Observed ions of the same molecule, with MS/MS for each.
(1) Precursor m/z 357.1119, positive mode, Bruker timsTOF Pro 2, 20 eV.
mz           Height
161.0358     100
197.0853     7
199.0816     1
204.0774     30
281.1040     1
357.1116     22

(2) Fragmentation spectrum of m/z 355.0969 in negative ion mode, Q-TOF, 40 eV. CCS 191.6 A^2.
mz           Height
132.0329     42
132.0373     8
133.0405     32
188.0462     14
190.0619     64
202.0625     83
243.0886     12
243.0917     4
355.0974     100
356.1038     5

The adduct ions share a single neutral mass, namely 356.1046 from 357.1119 as [M+H]+, 356.1042 from 355.0969 as [M-H]-.
What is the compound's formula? C18H17ClN4O2
MS2 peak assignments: from the [M+H]+ precursor, 204.0774 C10H10N3O2+, 197.0853 C10H14ClN2+
Identify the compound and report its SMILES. O=C(c1ccc2[nH]c(=O)[nH]c2c1)N1CCNC(c2ccccc2Cl)C1
